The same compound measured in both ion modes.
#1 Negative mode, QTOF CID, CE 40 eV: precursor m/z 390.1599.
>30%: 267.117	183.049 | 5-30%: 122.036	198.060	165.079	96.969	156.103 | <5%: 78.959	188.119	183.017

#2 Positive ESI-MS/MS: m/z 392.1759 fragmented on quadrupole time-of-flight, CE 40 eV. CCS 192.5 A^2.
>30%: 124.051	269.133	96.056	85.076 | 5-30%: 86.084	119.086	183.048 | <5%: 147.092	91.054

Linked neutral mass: 391.1672 from 390.1599 as [M-H]-, 391.1686 from 392.1759 as [M+H]+
Q: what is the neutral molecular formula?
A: C18H25N5O3S
Q: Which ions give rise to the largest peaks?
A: from the [M+H]+ precursor, 269.133 C13H21N2O2S+; 124.051 C5H6N3O+; 96.056 C4H6N3+; 86.084 C4H10N2+; 85.076 C4H9N2+
Q: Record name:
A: 1-[4-(4-propylbenzenesulfonyl)piperazin-1-yl]-3-(4H-1,2,4-triazol-3-yl)propan-1-one
Q: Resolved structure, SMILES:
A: CCCc1ccc(S(=O)(=O)N2CCN(C(=O)CCc3nnc[nH]3)CC2)cc1
